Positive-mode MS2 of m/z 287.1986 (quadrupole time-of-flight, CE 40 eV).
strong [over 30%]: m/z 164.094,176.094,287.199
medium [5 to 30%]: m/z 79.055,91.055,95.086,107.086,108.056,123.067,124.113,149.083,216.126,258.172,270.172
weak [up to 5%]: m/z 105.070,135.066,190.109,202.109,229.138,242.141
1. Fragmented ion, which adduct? [M+H]+
2. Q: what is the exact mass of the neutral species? 286.1906
3. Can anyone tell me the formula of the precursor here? C15H23N6+
4. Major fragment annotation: 270.172 C15H20N5+, 258.172 C14H20N5+, 216.126 C11H14N5+, 176.094 C8H10N5+, 164.094 C7H10N5+, 149.083 C7H9N4+, 95.086 C7H11+, 79.055 C6H7+
5. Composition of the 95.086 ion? C7H11+
6. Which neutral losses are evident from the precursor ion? H3N (ammonia) to 270.172
7. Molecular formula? C15H22N6
8. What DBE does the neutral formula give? 8
9. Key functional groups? primary amine; aniline nitrogen; pyrrolidine; pyrimidine
10. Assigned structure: Cc1cc(N2CC3CCCC3(CN)C2)n2nc(C)nc2n1
